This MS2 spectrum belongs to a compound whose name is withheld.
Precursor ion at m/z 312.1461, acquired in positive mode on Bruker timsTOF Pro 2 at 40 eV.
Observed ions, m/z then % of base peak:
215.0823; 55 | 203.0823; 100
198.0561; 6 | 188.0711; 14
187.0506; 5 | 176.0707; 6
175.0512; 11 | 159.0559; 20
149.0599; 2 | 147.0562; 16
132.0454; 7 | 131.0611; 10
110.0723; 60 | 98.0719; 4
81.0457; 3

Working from [M+H]+: M = 312.1461 - 1.0073 = 311.1388 Da.
29 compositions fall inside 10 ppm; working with C16H17N5O2 (+1.9 ppm; RDBE 11).
Product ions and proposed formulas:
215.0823 C12H11N2O2+, loss of C4H7N3
203.0823 C11H11N2O2+, loss of C5H7N3
159.0559 C9H7N2O+, loss of C7H11N3O
147.0562 C8H7N2O+, loss of C8H11N3O
110.0723 C5H8N3+, loss of C11H10N2O2
Proposed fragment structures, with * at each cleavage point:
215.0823 *Cc1c[nH]nc1-c1ccc2c(c1)OCCO2
203.0823 *c1c[nH]nc1-c1ccc2c(c1)OCCO2
110.0723 *CNc1ccn(C)n1
Formula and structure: C16H17N5O2; Cn1ccc(NCc2c[nH]nc2-c2ccc3c(c2)OCCO3)n1
